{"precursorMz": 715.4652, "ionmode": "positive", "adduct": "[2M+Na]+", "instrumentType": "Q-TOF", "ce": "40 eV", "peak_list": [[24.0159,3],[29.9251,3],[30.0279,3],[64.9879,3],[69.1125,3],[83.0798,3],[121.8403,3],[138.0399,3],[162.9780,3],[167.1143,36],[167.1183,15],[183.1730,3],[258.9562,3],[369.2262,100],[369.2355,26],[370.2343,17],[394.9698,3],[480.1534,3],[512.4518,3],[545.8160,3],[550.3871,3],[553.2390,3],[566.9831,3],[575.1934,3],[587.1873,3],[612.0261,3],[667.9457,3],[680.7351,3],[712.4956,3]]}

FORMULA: C19H30N4O2
SMILES: CN(CCN1CCOCC1)C(=O)NC1CCCN(c2ccccc2)C1
